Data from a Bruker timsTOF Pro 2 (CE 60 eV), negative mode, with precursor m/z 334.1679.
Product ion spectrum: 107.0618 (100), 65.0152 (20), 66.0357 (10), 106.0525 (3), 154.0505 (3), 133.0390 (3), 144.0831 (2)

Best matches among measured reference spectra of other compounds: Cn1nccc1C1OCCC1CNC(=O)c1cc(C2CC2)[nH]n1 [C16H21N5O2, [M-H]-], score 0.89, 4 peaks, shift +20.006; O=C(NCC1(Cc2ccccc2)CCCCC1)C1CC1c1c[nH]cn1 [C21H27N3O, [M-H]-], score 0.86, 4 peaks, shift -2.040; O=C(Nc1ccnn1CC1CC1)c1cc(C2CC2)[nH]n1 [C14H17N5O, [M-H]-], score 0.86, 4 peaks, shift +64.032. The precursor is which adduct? [M-H]-. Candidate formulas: C19H21N5O (+1.7 ppm), C19H29NS2 (+3.1 ppm), C14H27FN3O3P (-6.7 ppm); 28 CHNOPSFCl formulas within 10 ppm. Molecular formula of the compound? C19H21N5O. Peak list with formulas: 107.0618 C6H7N2-; 106.0525 C6H6N2-; 66.0357 C4H4N-; 65.0152 C3HN2-. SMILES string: Cc1cc(C)cc(-n2nc(C)cc2NC(=O)c2cc(C3CC3)[nH]n2)c1.
